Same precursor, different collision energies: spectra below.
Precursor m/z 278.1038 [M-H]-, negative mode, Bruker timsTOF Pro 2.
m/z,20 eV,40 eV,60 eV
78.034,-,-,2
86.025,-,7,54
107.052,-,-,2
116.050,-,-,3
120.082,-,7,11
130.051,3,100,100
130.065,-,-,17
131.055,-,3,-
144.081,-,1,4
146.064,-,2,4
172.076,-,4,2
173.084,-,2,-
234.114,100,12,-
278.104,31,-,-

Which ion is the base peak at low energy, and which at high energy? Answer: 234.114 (C13H16NO3-) and 130.051 (C5H8NO3-), respectively.
FORMULA	C14H17NO5
SMILES	Cc1cc(C)c(C(=O)O)cc1NC(=O)C1COCCO1
NAME	5-(1,4-dioxane-2-amido)-2,4-dimethylbenzoic acid
